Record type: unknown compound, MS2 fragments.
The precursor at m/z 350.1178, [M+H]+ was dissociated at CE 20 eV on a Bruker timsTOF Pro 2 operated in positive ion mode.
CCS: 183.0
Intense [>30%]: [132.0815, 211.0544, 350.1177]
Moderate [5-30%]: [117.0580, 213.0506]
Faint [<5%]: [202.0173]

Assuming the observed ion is [M+H]+, M is 350.1178 - 1.0073 = 349.1105 Da.
formula_candidates=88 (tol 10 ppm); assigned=C16H19N3O4S; error=+2.6 ppm; rdbe=9
Fragment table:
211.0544 C9H11N2O2S+, loss of C7H9NO2
132.0815 C9H10N+, loss of C7H10N2O4S
117.0580 C8H7N+, loss of C8H13N2O4S
Pretty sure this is COC(=O)c1cc(S(=O)(=O)NCC2(c3ccccn3)CC2)cn1C - formula checks out as C16H19N3O4S.
